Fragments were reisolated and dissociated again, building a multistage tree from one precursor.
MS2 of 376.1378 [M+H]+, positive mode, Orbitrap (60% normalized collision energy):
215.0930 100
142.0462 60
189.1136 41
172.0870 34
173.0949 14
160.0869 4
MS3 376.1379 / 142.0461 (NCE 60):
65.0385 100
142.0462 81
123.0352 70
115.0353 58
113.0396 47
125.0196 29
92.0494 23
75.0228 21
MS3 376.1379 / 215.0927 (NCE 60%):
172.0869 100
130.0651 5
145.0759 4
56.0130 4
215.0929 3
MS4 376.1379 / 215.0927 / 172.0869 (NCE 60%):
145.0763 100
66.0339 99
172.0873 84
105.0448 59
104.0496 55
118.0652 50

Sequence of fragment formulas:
C18H17F3N5O+, minus C11H11FN4O gives C7H6F2N+
C18H17F3N5O+, minus C7H6F3N gives C11H11N4O+, minus CHNO gives C10H10N3+
1. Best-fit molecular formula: C18H16F3N5O
2. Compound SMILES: c1(CNC(=O)Nc2ccc(C(F)(F)F)cc2)cc(-c2cccnc2)nn1C
